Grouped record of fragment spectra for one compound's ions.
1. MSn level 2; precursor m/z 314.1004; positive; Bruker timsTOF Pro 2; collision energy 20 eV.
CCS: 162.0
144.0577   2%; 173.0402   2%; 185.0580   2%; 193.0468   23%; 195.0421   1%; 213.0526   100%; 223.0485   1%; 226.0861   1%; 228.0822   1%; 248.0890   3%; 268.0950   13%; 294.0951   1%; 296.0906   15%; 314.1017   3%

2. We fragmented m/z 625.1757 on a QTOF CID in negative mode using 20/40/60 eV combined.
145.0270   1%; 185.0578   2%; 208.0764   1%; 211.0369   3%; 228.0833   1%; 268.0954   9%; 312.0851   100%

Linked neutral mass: 313.0931 from 314.1004 as [M+H]+, 313.0915 from 625.1757 as [2M-H]-
FORMULA: C15H14F3NO3
FRAGMENTS: from the [2M-H]- precursor, 312.0851 C15H13F3NO3-, 268.0954 C14H13F3NO-
SMILES: O=C(NC1(C(=O)O)CC1)C1CC1c1ccccc1C(F)(F)F
